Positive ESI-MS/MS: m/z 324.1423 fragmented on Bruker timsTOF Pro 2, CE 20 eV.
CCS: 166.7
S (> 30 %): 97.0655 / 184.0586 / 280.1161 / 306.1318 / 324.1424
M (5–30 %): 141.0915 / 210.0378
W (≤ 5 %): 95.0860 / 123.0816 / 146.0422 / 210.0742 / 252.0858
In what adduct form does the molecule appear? [M+H]+. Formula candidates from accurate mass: C14H20F3NO4 (+1.8 ppm), C12H22F5NOS (+2.5 ppm), C9H21N7O4S (-7.9 ppm), C13H22FNO7 (-9.3 ppm); 39 CHNOPSFCl formulas within 10 ppm. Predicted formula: C14H20F3NO4. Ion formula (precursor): C14H21F3NO4+. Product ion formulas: 306.1318 C14H19F3NO3+, 280.1161 C12H17F3NO3+, 210.0378 C7H7F3NO3+, 184.0586 C6H9F3NO2+, 97.0655 C6H9O+. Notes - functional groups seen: carboxylic acid, amide, pyrrolidine, trifluoromethyl. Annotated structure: CC1OC(C)C(C(=O)N2CCC(C(=O)O)(C(F)(F)F)C2)C1C.
